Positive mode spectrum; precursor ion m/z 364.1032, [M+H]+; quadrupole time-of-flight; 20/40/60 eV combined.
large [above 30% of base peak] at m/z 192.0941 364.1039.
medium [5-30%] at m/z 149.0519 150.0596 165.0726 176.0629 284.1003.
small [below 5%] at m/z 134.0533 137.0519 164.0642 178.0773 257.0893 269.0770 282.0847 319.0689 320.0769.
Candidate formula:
C18H16ClF2N3O
Predicted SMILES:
n1c(N2CCOC(c3ccc(F)cc3Cl)C2)n(C)c2cc(F)ccc12
